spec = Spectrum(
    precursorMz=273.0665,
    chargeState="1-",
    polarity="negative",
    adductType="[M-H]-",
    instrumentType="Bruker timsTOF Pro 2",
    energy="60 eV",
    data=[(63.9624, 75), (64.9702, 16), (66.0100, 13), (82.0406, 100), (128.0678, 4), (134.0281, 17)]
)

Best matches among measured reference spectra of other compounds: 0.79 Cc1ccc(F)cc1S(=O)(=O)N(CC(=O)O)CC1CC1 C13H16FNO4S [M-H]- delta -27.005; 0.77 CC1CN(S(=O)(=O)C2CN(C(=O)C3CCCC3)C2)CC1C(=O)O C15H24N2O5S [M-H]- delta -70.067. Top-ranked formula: C9H14N4O4S. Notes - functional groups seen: carboxylic acid; sulfonamide. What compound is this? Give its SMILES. Cn1ncc(S(=O)(=O)N(CC(=O)O)CC2CC2)n1.
